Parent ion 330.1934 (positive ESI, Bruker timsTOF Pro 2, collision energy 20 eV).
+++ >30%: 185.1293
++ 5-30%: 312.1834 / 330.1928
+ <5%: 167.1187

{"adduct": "[M+H]+", "candidate_formulas": "C14H24FN5O3 (-0.6 ppm), C17H23N5O2 (+2.9 ppm), C11H25F2N5O4 (-4.1 ppm), C12H24ClN9 (+5.5 ppm), C14H27N5O2S (-7.4 ppm); 25 CHNOPSFCl formulas within 10 ppm", "formula": "C17H23N5O2", "fragments": "312.1834 C17H22N5O+; 185.1293 C9H17N2O2+; 167.1187 C9H15N2O+", "smiles": "CNC(=O)CC1(O)CCCN(Cc2nncn2-c2ccccc2)C1"}
